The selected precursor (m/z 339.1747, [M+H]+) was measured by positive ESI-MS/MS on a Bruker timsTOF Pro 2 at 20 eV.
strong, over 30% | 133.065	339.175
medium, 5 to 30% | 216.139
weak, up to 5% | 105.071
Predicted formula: C17H26N2O3S. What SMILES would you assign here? CCc1ccc(C(=O)N2CCC(N(CC)S(C)(=O)=O)CC2)cc1. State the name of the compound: N-ethyl-N-[1-(4-ethylbenzoyl)piperidin-4-yl]methanesulfonamide.
